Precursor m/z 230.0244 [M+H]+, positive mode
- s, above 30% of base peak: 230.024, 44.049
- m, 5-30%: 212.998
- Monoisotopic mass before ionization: 229.0174
- what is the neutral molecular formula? C9H9Cl2N3
- Determine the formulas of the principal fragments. 212.998 C9H7Cl2N2+; 44.049 C2H6N+
- Neutral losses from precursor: H3N (ammonia) to 212.998
- Structural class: Benzenoids > Benzene and substituted derivatives > Halobenzenes
- Identify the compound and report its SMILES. Clc1cccc(Cl)c1NC1=NCCN1
- What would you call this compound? clonidine
- Which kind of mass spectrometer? Orbitrap ID-X
- Energy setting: 45% (normalized)
